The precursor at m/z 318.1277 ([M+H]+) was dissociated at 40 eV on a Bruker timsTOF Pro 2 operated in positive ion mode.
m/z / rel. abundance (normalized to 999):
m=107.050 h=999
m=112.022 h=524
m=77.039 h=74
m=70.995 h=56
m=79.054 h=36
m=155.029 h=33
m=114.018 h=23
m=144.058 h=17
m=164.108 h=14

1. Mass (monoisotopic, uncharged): 317.1198
2. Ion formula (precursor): C16H20N3O2S+
3. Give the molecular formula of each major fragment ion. 155.029 C6H7N2OS+; 112.022 C5H6NS+; 107.050 C7H7O+; 79.054 C6H7+; 77.039 C6H5+
4. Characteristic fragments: 77.039 = phenyl
5. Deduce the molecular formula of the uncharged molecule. C16H19N3O2S
6. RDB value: 9
7. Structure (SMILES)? C(c1cccc(O)c1)N(C(=O)NCc1csc(C)n1)C1CC1
